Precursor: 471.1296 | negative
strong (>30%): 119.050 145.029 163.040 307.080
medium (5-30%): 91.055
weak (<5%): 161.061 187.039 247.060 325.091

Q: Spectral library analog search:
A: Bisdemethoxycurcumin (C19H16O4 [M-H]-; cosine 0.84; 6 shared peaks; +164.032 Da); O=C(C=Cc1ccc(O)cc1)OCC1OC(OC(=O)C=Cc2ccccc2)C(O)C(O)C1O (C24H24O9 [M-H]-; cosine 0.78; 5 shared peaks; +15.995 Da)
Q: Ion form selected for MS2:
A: [M-H]-
Q: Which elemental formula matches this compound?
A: C24H24O10
Q: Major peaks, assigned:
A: 163.040 C9H7O3-, 145.029 C9H5O2-, 119.050 C8H7O-
Q: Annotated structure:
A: O=C(C=Cc1ccc(O)cc1)OCC1OC(OC(=Cc2ccccc2)C(=O)O)C(O)C(O)C1O
Q: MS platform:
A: Orbitrap ID-X
Q: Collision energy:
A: 30% (normalized)
